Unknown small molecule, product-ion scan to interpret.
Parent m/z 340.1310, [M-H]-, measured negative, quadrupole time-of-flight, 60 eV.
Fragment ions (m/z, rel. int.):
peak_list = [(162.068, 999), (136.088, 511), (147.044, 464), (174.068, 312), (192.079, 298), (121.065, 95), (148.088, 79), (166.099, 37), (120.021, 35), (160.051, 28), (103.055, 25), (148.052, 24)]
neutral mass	341.1376
precursor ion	C18H18N3O4-
fragments	192.079 C9H10N3O2-; 174.068 C9H8N3O-; 166.099 C8H12N3O-; 162.068 C8H8N3O-; 148.088 C8H10N3-; 147.044 C9H7O2-; 136.088 C7H10N3-; 121.065 C8H9O-
formula	C18H19N3O4
rdbe	11
groups	lactone; amide; benzene ring; pyrazole
smiles	O=C1OC(C(=O)Nc2cc(C3CCOCC3)[nH]n2)Cc2ccccc21
